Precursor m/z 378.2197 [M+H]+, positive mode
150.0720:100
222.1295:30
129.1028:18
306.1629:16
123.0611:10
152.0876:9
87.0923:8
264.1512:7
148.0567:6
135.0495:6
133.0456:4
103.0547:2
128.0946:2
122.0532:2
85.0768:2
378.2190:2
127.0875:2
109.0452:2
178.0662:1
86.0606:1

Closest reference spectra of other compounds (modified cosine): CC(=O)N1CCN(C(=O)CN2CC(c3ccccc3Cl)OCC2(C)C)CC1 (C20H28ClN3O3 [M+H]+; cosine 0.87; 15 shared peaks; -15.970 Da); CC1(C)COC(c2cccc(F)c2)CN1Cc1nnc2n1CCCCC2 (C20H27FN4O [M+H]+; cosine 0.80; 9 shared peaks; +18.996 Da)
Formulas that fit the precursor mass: C13H28FN9OS (+0.7 ppm), C20H28FN3O3 (+2.5 ppm), C17H33Cl2N5 (+3.0 ppm); 42 CHNOPSFCl formulas within 10 ppm
What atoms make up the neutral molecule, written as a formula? C20H28FN3O3
Give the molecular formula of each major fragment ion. 306.1629 C16H21FN3O2+; 222.1295 C13H17FNO+; 150.0720 C9H9FN+; 129.1028 C6H13N2O+; 123.0611 C8H8F+
How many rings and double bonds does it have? 8
What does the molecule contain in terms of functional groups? amide; tertiary amine; benzene ring; piperazine; morpholine; aryl fluoride
Structure, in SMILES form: CC(=O)N1CCN(C(=O)CN2CC(c3cccc(F)c3)OCC2(C)C)CC1
MS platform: Bruker timsTOF Pro 2
Collision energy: 40 eV
CCS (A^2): 189.2
